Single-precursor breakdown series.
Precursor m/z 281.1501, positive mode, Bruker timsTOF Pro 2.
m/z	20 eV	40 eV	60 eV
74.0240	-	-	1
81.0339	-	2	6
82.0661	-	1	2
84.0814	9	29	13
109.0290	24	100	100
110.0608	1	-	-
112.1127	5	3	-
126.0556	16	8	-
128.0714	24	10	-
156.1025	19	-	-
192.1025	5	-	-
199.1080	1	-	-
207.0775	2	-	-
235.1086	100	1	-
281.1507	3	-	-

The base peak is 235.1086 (C12H15N2O3+) when the collision energy is low and 109.0290 (C6H5O2+) when it is high.
Q: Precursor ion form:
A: [M+H]+
Q: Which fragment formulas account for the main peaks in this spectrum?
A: 235.1086 C12H15N2O3+; 156.1025 C8H14NO2+; 128.0714 C6H10NO2+; 126.0556 C6H8NO2+; 109.0290 C6H5O2+; 84.0814 C5H10N+
Q: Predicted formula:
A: C14H20N2O4
Q: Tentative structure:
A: CCOC(=O)N1CCC(NC(=O)c2occc2C)CC1
